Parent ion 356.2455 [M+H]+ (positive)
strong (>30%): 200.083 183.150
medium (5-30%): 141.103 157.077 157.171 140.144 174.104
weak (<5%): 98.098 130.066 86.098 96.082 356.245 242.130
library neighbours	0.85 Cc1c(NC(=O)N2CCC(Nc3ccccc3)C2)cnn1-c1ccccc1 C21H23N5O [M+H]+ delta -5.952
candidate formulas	C17H30FN5O2 (-0.4 ppm), C20H29N5O (+2.9 ppm), C12H33N7O3S (+4.7 ppm), C14H34ClN5O3 (+9.0 ppm); 18 CHNOPSFCl formulas within 10 ppm
formula	C20H29N5O
smiles	C1(CNC(=O)NCc2ccccc2-n2ccnc2)CCCN(C(C)C)C1
instrument	Bruker timsTOF Pro 2
collision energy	40 eV
ccs	181.4
